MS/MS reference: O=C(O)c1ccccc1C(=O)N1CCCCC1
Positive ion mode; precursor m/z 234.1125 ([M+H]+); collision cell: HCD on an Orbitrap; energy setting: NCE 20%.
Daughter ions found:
high: m/z 216.1019 149.0233 86.0963
mid: m/z 234.1126 160.0393
